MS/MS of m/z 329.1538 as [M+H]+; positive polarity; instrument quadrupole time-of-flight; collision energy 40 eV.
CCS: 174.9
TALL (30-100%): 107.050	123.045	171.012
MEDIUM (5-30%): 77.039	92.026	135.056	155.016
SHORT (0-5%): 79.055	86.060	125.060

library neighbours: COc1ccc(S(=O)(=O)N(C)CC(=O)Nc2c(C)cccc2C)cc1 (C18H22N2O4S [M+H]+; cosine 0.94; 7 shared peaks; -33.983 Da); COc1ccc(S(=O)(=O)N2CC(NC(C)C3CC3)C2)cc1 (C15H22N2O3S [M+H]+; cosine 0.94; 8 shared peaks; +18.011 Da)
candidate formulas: C15H24N2O4S (+2.6 ppm), C11H24N2O9 (-5.0 ppm), C9H25N6O3PS (+5.7 ppm); 50 CHNOPSFCl formulas within 10 ppm
formula: C15H24N2O4S
rdbe: 5
smiles: c1cc(OC)ccc1S(=O)(=O)NC(C(=O)N(C)CC)C(C)C
